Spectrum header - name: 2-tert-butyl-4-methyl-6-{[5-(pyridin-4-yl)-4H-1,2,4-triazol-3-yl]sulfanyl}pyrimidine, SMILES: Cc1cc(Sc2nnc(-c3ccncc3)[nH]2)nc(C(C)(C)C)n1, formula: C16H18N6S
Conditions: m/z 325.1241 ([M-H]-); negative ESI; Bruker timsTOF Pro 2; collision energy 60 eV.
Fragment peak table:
m/z 181.0806 (I 100), m/z 177.0248 (I 50), m/z 148.0104 (I 18), m/z 145.0526 (I 13), m/z 189.1139 (I 11), m/z 173.0821 (I 8), m/z 104.0371 (I 6)
